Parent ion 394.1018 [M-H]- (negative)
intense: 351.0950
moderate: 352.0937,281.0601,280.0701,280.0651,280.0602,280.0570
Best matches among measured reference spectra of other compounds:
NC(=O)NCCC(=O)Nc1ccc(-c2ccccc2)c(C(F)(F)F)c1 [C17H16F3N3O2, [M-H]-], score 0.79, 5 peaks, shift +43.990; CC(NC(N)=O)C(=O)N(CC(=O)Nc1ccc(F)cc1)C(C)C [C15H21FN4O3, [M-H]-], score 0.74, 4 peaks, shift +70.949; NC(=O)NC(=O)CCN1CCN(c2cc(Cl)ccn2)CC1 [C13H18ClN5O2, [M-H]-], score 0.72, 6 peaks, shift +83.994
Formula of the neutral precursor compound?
C18H16F3N3O4
Precursor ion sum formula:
C18H15F3N3O4-
Can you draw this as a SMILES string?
C(N)(=O)NC(=O)CCNC(=O)c1cccc(Oc2cccc(C(F)(F)F)c2)c1
Which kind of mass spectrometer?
Bruker timsTOF Pro 2
CE:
20 eV
Collision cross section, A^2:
194.0
